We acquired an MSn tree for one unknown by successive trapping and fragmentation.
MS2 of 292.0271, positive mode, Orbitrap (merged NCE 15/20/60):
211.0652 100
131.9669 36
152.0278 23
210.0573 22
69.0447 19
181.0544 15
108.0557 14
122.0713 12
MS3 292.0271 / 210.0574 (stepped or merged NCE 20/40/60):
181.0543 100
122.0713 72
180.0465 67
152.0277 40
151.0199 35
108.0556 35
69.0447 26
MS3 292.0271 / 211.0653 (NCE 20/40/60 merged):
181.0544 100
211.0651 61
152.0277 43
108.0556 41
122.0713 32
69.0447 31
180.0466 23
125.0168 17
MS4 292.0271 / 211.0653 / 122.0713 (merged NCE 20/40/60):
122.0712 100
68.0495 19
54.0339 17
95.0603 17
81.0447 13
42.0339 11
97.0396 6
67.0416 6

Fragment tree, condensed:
C8H11ClN5O3S+, minus ClHNO2 gives C8H10N4OS+
C8H11ClN5O3S+, minus ClNO2 gives C8H11N4OS+
{"adduct": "[M+H]+", "formula": "C8H10ClN5O3S", "smiles": "CN1COCN(Cc2cnc(Cl)s2)C1=N[N+](=O)[O-]", "name": "Thiamethoxam"}
